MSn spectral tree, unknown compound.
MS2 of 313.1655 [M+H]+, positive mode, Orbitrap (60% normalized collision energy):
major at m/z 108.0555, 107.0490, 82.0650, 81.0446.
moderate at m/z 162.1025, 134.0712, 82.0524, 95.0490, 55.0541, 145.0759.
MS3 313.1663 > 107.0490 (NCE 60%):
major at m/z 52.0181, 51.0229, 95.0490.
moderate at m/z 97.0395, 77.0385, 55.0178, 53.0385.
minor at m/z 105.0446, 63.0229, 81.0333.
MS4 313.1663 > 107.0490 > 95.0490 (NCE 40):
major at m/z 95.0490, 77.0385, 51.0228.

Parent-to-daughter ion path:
C17H21N4O2+ -(C10H14N4O)-> C7H7O+ -(C)-> C6H7O+
FORMULA: C17H20N4O2
SMILES: O=C(NCc1cccc(O)c1)C1CCN(c2cnccn2)CC1
